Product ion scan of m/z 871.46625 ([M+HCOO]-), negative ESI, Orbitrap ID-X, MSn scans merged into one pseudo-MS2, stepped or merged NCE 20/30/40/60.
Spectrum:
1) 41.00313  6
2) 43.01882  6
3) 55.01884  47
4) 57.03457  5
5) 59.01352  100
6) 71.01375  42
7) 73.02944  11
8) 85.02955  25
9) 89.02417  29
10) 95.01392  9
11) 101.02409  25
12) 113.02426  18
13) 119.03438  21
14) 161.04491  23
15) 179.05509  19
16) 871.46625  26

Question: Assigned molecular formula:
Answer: C43H70O15
Question: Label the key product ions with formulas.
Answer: 71.01375 C3H3O2-, 59.01352 C2H3O2-, 55.01884 C3H3O-
Question: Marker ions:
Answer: 113.02426 = hexuronic-acid or hexose ring fragment, 59.01352 = acetate or sugar cross-ring ion
Question: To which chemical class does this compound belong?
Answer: Steroidal glycosides
Question: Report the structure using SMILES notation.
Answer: CC(=O)OC1C(OC2CCC34CC35CCC3(C)C(C6(C)CCC(C(C)(C)O)O6)C(O)CC3(C)C5CC(OC3OC(CO)C(O)C(O)C3O)C4C2(C)C)OCC(O)C1O
Question: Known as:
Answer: Astragaloside II
